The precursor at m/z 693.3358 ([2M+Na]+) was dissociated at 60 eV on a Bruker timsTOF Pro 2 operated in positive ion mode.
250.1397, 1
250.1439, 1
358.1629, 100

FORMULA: C18H25NO5
SMILES: CC(OCC1CCCO1)C(=O)N(C)CC1COc2ccccc2O1
